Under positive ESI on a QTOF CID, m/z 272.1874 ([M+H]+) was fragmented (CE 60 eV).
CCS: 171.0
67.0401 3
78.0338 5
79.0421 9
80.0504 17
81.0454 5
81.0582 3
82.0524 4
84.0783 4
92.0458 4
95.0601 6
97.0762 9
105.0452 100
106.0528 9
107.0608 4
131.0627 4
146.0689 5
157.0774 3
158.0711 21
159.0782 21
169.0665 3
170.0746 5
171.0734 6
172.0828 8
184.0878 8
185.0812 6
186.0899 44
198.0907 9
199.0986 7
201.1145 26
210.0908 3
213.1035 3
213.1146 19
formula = C15H21N5
fragments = 213.1146 C12H13N4+, 201.1145 C11H13N4+, 198.0907 C11H10N4+, 186.0899 C10H10N4+, 159.0782 C9H9N3+, 158.0711 C9H8N3+, 105.0452 C6H5N2+, 80.0504 C5H6N+
groups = primary amine, pyridine, pyrimidine
smiles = CCc1cc(NCC(C)CN)nc(-c2ccncc2)n1
